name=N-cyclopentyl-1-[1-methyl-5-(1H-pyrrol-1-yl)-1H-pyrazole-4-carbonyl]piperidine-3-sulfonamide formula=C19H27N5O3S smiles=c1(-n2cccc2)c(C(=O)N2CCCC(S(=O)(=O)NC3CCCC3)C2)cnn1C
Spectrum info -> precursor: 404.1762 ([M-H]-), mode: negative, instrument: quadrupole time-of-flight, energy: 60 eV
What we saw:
large: 63.9629
medium: 112.0230,130.0337,148.0431
small: 149.0421
